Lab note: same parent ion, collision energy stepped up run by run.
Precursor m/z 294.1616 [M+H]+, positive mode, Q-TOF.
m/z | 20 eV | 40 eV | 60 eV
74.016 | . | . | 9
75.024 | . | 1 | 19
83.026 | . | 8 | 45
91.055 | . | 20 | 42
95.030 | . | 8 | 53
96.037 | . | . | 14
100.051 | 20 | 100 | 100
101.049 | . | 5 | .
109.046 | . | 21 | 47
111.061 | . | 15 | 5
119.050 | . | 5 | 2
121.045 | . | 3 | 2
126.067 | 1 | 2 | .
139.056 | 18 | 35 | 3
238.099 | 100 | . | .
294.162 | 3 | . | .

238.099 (C11H13FN3O2+) rules the low-energy spectrum, and 100.051 (C3H6N3O+) rules the high-energy one.
fragments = 238.099 C11H13FN3O2+, 139.056 C8H8FO+, 111.061 C7H8F+, 109.046 C7H6F+, 100.051 C3H6N3O+, 96.037 C6H5F+, 95.030 C6H4F+
formula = C15H20FN3O2
smiles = Cc1nn(C(C)(C)C)c(=O)n1CCOc1ccccc1F
